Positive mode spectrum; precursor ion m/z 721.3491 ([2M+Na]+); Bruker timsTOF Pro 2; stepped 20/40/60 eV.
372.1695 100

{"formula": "C21H23N3O2", "rdbe": "12"}
